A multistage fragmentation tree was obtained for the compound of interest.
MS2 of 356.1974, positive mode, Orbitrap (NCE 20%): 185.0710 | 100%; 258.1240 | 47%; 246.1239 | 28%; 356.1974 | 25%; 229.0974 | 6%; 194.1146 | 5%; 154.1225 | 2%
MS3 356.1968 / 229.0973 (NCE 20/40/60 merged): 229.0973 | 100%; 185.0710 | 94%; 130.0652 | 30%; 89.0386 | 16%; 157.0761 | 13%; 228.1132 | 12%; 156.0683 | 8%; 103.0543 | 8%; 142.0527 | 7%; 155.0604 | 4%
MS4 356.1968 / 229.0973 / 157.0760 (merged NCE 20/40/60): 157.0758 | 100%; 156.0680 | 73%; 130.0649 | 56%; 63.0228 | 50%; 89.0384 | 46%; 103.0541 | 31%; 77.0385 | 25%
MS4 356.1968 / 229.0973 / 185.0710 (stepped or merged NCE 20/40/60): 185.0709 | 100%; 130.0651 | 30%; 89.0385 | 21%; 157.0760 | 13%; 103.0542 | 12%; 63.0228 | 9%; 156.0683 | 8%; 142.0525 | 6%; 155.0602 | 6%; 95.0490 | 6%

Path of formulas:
C20H26N3O3+, minus C7H13NO gives C13H13N2O2+, minus C3H4O2 gives C10H9N2+
C20H26N3O3+, minus C7H13NO gives C13H13N2O2+, minus C2H4O gives C11H9N2O+
1. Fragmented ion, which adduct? [M+H]+
2. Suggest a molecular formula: C20H25N3O3
3. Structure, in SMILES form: Cc1cc(C(=O)N2CCOC3(CCOCC3)CC2)ccc1-n1cccn1
4. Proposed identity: 10-[3-methyl-4-(1H-pyrazol-1-yl)benzoyl]-3,7-dioxa-10-azaspiro[5.6]dodecane
